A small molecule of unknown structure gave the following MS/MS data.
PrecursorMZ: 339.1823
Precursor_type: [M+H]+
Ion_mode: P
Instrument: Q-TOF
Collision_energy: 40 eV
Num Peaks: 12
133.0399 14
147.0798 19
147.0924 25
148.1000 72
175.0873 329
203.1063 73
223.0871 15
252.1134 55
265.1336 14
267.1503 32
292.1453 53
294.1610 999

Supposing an [M+H]+ ion, M works out to 339.1823 - 1.0073 = 338.1750 Da.
There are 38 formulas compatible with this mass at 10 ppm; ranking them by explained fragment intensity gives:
C19H22N4O2 +2.2 ppm, 100%
C9H20F2N10O2 +3.4 ppm, 98%
C11H24ClFN8O +1.4 ppm, 78%
C10H24FN8O2P +1.9 ppm, 74%
C14H22F4N4O +6.1 ppm, 74%
Looks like C19H22N4O2 is the answer: fragments fit, +2.2 ppm, RDBE 11.
The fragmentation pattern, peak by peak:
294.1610 C18H20N3O+, loss of formamide (or NH3 + CO) (CH3NO)
292.1453 C18H18N3O+, loss of CH5NO
252.1134 C15H14N3O+, loss of C4H9NO
175.0873 C10H11N2O+, loss of C9H12N2O
148.1000 C9H12N2+, loss of C10H11N2O2
Putative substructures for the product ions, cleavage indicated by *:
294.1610 *C(Cc1ccccc1)NC(=O)c1ccc(N2CCCC2)nc1
292.1453 *C(Cc1ccccc1)NC(=O)c1ccc(N2CCCC2)nc1
175.0873 *C(=O)c1ccc(N2CCCC2)nc1
148.1000 *c1ccc(N2CCCC2)nc1
The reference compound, c1(CC(NC(=O)c2ccc(N3CCCC3)nc2)C(N)=O)ccccc1, has the formula C19H22N4O2.
Other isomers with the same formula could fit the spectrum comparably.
